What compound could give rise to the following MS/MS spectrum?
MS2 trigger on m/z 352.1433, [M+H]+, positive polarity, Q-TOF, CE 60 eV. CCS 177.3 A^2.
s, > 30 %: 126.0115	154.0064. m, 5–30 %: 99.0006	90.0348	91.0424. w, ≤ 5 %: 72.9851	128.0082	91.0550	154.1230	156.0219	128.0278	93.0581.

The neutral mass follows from [M+H]+ as 352.1433 - 1.0073 = 351.1360 Da.
65 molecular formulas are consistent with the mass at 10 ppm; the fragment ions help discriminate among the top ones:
C15H21N5O3S -1.4 ppm, 100%
C17H22ClN3O3 +3.0 ppm, 100%
C16H22N3O4P +3.5 ppm, 100%
Both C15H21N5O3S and C17H22ClN3O3 rationalize the MS/MS pattern to the same extent, and the correct formula is C17H22ClN3O3 (+3.0 ppm, RDBE 8).
Consistent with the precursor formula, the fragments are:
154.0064 C7H5ClNO+, loss of C10H18N2O2
126.0115 C6H5ClN+, loss of C11H18N2O3
91.0424 C6H5N+, loss of C11H18ClN2O3
90.0348 C6H4N+, loss of C11H19ClN2O3
Pieces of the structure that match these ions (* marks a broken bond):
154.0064 *C(=O)c1cncc(Cl)c1C
126.0115 *c1cncc(Cl)c1C
91.0424 *c1cncc(*)c1C
90.0348 *c1cncc(*)c1C
These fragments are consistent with (2R,5S)-5-[1-(5-chloro-4-methylpyridine-3-carbonyl)piperidin-4-yl]oxolane-2-carboxamide, C17H22ClN3O3 (Cc1c(Cl)cncc1C(=O)N1CCC(C2CCC(C(N)=O)O2)CC1).
Alternative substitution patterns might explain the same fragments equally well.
